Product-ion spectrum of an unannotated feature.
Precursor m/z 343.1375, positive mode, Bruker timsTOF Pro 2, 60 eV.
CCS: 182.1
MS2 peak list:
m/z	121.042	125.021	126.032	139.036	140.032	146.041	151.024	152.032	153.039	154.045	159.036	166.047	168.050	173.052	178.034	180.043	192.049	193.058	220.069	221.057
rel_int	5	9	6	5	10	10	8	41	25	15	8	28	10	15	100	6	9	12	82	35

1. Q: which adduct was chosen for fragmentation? [M+H]+
2. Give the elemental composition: C18H16F2N4O
3. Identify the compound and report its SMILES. CCN(C(=O)c1cc(C)n(-c2ccc(F)cc2F)n1)c1cccnc1
